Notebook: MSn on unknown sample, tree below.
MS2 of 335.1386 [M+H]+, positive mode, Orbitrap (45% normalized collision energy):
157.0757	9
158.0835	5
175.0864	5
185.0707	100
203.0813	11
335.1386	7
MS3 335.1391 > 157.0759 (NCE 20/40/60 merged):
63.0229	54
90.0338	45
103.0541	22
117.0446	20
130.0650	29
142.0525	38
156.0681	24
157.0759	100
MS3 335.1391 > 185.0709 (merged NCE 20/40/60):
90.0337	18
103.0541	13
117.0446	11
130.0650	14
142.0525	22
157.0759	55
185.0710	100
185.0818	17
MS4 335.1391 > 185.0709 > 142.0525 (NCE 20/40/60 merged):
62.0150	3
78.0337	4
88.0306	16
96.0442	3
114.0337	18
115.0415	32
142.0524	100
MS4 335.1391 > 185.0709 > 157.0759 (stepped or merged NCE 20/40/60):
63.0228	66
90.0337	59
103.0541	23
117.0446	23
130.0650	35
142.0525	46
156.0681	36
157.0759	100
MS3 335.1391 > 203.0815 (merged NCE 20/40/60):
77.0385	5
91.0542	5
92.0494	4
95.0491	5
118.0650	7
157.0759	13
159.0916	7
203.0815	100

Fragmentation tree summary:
C20H19N2O3+ -(C10H10O3)-> C10H9N2+
C20H19N2O3+ -(C9H10O2)-> C11H9N2O+ -(C2H3O)-> C9H6N2+
C20H19N2O3+ -(C9H10O2)-> C11H9N2O+ -(CO)-> C10H9N2+
C20H19N2O3+ -(C9H8O)-> C11H11N2O2+
{"formula": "C20H18N2O3", "name": "2-(4-methylphenyl)-2-oxoethyl 2,3-dimethyl-6-quinoxalinecarboxylate", "smiles": "Cc1ccc(C(=O)COC(=O)c2ccc3nc(C)c(C)nc3c2)cc1"}
